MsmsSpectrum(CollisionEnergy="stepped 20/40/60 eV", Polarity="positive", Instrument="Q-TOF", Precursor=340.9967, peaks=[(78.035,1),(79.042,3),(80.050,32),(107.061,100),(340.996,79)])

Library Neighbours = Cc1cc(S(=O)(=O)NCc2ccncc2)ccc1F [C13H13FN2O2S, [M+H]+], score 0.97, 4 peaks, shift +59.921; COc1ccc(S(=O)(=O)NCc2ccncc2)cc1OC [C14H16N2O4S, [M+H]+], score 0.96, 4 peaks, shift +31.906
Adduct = [M+H]+
Neutral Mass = 339.9881
Formula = C13H13BrN2O2S
Precursor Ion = C13H14BrN2O2S+
Fragments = 107.061 C6H7N2+, 80.050 C5H6N+
Smiles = Cc1cc(Br)ccc1S(=O)(=O)NCc1ccncc1
Name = 4-bromo-2-methyl-N-[(pyridin-4-yl)methyl]benzene-1-sulfonamide
